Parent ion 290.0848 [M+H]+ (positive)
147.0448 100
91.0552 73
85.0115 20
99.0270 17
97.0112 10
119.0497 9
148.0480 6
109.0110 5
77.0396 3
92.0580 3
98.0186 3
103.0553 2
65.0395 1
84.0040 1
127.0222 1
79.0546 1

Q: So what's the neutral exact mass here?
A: 289.0773
Q: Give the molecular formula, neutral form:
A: C15H15NO3S
Q: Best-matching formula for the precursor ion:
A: C15H16NO3S+
Q: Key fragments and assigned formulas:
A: 147.0448 C9H7O2+; 99.0270 C5H7S+; 97.0112 C5H5S+; 91.0552 C7H7+; 85.0115 C4H5S+
Q: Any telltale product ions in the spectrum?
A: 91.0552 = benzyl/tropylium; 77.0396 = phenyl
Q: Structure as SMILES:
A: O=C(NC(CO)c1ccsc1)c1cccc2c1OCC2
Q: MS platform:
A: Bruker timsTOF Pro 2
Q: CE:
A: 60 eV
Q: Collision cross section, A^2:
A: 162.9
